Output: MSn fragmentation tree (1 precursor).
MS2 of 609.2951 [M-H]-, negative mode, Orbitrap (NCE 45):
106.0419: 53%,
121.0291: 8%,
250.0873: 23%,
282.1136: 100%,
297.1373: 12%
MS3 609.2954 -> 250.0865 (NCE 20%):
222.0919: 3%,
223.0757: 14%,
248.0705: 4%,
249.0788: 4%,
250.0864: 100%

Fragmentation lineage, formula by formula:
C37H41N2O6- -(C21H29NO4)-> C16H12NO2-
Chemical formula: C37H42N2O6. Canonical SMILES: COc1cc2c(cc1OC)C(Cc1ccc(O)c(Oc3cc4c(cc3OC)CCN(C)C4Cc3ccc(O)cc3)c1)N(C)CC2. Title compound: Liensinine.
